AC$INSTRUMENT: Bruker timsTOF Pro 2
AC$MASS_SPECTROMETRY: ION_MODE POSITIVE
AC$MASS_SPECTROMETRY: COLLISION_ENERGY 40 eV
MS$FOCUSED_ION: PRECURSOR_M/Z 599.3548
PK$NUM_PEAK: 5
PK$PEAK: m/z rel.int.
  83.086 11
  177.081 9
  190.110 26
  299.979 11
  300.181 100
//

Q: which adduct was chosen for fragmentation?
[2M+H]+
Neutral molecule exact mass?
299.1746
Give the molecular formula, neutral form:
C16H21N5O
Structure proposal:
N#Cc1cnc(NC2CCN(C(=O)C3CCCCC3)C2)cn1
